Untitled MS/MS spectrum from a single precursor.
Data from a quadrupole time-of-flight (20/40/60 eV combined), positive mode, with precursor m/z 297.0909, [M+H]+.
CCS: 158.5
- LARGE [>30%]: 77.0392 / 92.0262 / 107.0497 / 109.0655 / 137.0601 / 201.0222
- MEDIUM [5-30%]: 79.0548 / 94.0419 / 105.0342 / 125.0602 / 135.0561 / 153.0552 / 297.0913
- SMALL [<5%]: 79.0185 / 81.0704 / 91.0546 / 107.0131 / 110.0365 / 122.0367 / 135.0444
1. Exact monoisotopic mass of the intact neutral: 296.0831
2. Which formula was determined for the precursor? C13H17N2O4S+
3. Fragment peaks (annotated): 201.0222 C8H9O4S+; 137.0601 C8H9O2+; 125.0602 C7H9O2+; 109.0655 C7H9O+; 107.0497 C7H7O+; 94.0419 C6H6O+; 92.0262 C6H4O+; 77.0392 C6H5+
4. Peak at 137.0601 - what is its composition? C8H9O2+
5. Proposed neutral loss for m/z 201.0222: C5H8N2
6. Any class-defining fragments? 77.0392 = phenyl
7. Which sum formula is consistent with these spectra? C13H16N2O4S
8. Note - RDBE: 7
9. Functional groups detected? methoxy, benzene ring, pyrazole
10. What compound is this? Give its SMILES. O=S(=O)(c1cc(OC)ccc1OC)n1nc(C)cc1C
